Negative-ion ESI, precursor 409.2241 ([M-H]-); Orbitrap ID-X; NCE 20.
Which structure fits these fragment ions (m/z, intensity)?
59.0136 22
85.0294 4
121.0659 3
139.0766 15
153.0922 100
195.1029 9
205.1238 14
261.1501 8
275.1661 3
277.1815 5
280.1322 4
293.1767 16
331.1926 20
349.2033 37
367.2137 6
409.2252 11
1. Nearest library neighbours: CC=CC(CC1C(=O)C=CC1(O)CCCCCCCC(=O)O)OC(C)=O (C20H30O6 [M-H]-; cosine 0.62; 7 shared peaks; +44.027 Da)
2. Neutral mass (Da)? 410.2305
3. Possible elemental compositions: C13H28F2N10O3 (0.0 ppm), C18H31ClN8O (+1.1 ppm), C22H34O7 (+2.3 ppm), C23H33ClF2N2 (+3.3 ppm); 34 CHNOPSFCl formulas within 5 ppm
4. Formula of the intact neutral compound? C22H34O7
5. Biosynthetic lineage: Terpenoids > Diterpenoids > Labdane diterpenoids
6. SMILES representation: C=CC1(C)CC(=O)C2(O)C(C)(O1)C(O)C(OC(C)=O)C1C(C)(C)CCC(O)C12C
7. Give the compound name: Isoforskolin
